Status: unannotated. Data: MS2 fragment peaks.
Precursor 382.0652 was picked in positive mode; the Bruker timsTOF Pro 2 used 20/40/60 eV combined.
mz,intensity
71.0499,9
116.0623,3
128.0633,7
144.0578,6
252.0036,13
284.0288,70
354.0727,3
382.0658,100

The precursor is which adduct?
[M+H]+
What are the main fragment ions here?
284.0288 C12H15BrNO2+; 252.0036 C11H11BrNO+; 144.0578 C10H8O+; 128.0633 C10H8+; 71.0499 C4H7O+
Formula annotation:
C17H20BrNO4
Degrees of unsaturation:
8
Contained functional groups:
ester, amide, methoxy, benzene ring, pyrrolidine, aryl bromide
Annotation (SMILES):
O(C)C(=O)C1CN(C(=O)C2CCCO2)CC1c1ccc(Br)cc1
